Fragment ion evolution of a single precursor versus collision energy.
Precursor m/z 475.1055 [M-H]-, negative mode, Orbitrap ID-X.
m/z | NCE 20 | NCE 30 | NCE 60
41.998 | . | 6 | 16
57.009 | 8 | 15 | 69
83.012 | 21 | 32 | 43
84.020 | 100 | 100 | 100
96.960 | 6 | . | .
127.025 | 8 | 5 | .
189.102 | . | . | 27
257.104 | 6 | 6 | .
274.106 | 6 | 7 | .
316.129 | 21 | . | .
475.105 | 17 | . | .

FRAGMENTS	316.129 C14H16N6O3-; 41.998 CNO-
FORMULA	C21H22Cl2N6O3
SMILES	CCN(CC)c1ccc(C=NNC(=O)c2nonc2N)c(OCc2ccc(Cl)cc2Cl)c1
